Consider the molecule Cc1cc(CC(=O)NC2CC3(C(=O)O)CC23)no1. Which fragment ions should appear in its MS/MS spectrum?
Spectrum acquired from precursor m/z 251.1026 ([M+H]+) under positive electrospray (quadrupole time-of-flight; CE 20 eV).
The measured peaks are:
M/Z	223.109	140.035	191.082
Relative	100	29	17
label	C11H15N2O3+	C6H6NO3+	C10H11N2O2+
CCS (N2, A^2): 153.1
